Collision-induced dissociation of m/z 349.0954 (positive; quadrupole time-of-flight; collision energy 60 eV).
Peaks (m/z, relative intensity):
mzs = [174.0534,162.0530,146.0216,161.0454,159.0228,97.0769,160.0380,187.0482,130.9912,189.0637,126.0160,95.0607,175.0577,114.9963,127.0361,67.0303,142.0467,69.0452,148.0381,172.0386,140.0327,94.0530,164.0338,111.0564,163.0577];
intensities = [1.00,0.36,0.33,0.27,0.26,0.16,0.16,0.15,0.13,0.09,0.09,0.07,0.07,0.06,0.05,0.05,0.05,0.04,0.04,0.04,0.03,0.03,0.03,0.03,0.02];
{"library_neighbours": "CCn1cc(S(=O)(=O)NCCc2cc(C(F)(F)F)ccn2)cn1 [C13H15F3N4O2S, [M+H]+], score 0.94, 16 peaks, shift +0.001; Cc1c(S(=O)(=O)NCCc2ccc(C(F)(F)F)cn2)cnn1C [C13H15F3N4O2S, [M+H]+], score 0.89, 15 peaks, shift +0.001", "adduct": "[M+H]+", "candidate_formulas": "C13H15F3N4O2S (+3.9 ppm), C23H12N2O2 (-5.0 ppm), C9H18F2N4O6S (-9.7 ppm); 109 CHNOPSFCl formulas within 10 ppm", "formula": "C13H15F3N4O2S", "fragments": "189.0637 C8H8F3N2+, 187.0482 C8H6F3N2+, 174.0534 C8H7F3N+, 162.0530 C7H7F3N+, 160.0380 C7H5F3N+, 146.0216 C6H3F3N+, 130.9912 C3H3N2O2S+, 97.0769 C5H9N2+", "smiles": "c1c(S(=O)(=O)NCCc2ccc(C(F)(F)F)cn2)cnn1CC"}
